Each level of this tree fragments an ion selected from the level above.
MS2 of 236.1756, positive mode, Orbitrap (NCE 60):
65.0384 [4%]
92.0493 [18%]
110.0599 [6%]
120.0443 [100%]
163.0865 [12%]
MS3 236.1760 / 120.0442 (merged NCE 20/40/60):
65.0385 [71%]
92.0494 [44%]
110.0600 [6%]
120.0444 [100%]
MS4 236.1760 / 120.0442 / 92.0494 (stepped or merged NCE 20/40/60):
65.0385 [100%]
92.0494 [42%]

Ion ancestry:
C13H22N3O+, minus C6H16N2 gives C7H6NO+, minus CO gives C6H6N+
Question: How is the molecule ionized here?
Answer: [M+H]+
Question: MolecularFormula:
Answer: C13H21N3O
Question: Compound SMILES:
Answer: CCN(CC)CCNC(=O)c1ccc(N)cc1
Question: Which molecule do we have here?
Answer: Procainamide
